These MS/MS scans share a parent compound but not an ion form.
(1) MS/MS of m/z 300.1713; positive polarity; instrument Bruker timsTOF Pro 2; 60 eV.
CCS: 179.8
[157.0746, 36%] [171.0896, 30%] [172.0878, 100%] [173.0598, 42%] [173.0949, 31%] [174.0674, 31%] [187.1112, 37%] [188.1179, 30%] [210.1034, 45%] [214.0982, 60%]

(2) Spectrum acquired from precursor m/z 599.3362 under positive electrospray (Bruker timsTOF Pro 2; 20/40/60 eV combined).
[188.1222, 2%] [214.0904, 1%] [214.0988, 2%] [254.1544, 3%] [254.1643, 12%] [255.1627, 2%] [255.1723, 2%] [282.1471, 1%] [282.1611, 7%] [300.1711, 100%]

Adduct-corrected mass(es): 299.1640 from 300.1713 as [M+H]+; 299.1645 from 599.3362 as [2M+H]+.
Q: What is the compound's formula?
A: C17H21N3O2
Q: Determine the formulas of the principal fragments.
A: from the [M+H]+ precursor, 214.0982 C12H12N3O+, 210.1034 C13H12N3+, 188.1179 C11H14N3+, 174.0674 C9H8N3O+, 172.0878 C10H10N3+
Q: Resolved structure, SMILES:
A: C1(c2nc3cc(NC(=O)C4(O)CCCC4)ccc3n2C)CC1
